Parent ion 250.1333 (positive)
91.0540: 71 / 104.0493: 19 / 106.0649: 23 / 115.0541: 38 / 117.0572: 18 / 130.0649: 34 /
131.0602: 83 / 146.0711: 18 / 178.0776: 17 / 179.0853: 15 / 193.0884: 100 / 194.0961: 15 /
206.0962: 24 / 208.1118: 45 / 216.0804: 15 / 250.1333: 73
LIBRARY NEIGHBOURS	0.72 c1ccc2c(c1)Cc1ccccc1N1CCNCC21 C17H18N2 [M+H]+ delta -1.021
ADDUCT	[M+H]+
CANDIDATE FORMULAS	C8H19N5O2S (+0.3 ppm), C6H13F2N9 (-0.7 ppm), C8H16F5N3 (-1.7 ppm), C16H15N3 (-2.3 ppm)
FORMULA	C16H15N3
FRAGMENTS	208.1118 C15H14N+; 206.0962 C15H12N+; 193.0884 C14H11N+; 131.0602 C8H7N2+; 130.0649 C9H8N+; 115.0541 C9H7+; 106.0649 C7H8N+; 91.0540 C7H7+
DIAGNOSTIC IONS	91.0540 = benzyl/tropylium
CLASS	Organoheterocyclic compounds > Benzazepines > Dibenzazepines
SMILES	NC1=NCC2c3ccccc3Cc3ccccc3N12
NAME	epinastine
INSTRUMENT	Orbitrap ID-X
COLLISION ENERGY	60% (normalized)
